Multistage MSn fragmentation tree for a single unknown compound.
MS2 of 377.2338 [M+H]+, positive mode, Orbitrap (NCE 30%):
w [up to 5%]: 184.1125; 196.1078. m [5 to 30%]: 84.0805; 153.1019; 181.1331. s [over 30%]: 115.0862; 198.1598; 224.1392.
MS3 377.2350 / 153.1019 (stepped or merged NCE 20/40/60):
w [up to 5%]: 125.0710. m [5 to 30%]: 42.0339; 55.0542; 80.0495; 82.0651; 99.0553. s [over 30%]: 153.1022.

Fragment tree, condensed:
C20H30FN4O2+, minus C12H17FN2O gives C8H13N2O+
formula: C20H29FN4O2
smiles: CCN1CCN(C2CCN(C(=O)NC(C)Cc3ccccc3F)CC2)C1=O
